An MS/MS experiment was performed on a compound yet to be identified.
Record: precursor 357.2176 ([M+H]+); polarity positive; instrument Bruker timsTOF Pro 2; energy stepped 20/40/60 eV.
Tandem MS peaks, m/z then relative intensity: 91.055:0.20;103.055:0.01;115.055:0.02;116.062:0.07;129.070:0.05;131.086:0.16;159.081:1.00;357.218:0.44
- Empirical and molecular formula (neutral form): C21H28N2O3
- Elucidated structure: c1(C(=O)N2CCC(C3OCCC3C(N)=O)CC2)ccc2c(c1)CCCC2
- Name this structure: (2R,3S)-2-[1-(5,6,7,8-tetrahydronaphthalene-2-carbonyl)piperidin-4-yl]oxolane-3-carboxamide
